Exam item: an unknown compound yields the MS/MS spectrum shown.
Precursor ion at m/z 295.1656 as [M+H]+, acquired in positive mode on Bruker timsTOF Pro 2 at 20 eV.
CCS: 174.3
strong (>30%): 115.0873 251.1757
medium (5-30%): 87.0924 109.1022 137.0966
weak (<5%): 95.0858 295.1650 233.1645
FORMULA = C15H22N2O4
SMILES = O=C(O)C(=O)N1CCN(C(=O)CC2CC3CCC2C3)CC1
